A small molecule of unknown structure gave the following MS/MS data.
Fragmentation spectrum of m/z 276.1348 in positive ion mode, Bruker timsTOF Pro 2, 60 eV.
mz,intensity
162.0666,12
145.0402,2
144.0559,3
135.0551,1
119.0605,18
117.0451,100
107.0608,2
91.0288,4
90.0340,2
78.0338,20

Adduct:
[M+H]+
Formula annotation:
C14H17N3O3
Canonical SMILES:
CC(C)(CCC(=O)O)NC(=O)c1ccc2nccn2c1
